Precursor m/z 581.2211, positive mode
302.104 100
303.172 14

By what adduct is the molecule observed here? [2M+Na]+
What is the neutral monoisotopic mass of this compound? 279.1154
Formula: C12H17N5OS
Instrument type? Bruker timsTOF Pro 2
CE: 40 eV
Collision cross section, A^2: 247.8
